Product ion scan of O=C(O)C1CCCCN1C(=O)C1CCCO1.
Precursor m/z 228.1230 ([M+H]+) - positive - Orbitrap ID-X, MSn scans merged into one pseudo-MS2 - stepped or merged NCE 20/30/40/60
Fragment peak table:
# major (over 30%)
56.049, 71.049, 84.081, 130.086
# moderate (5 to 30%)
41.038, 43.054, 182.117, 228.123
